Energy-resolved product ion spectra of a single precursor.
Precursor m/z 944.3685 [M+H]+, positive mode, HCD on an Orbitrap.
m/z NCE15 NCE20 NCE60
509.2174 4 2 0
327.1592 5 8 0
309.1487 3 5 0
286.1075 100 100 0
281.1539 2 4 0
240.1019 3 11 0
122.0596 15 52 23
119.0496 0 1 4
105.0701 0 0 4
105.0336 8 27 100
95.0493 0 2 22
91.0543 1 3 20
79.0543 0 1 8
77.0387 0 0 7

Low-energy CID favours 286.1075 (C16H16NO4+), whereas high-energy CID favours 105.0336 (C7H5O+).
What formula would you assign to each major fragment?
286.1075 C16H16NO4+, 240.1019 C15H14NO2+, 122.0596 C7H8NO+, 105.0336 C7H5O+, 95.0493 C6H7O+, 91.0543 C7H7+
What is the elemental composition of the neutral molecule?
C50H57NO17
Any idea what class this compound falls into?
Lipids and lipid-like molecules > Prenol lipids
What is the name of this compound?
10-Deacetyl-7-xylosyl Paclitaxel
Assigned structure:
CC(=O)OC12COC1CC(OC1OCC(O)C(O)C1O)C1(C)C(=O)C(O)C3=C(C)C(OC(=O)C(O)C(NC(=O)c4ccccc4)c4ccccc4)CC(O)(C(OC(=O)c4ccccc4)C21)C3(C)C
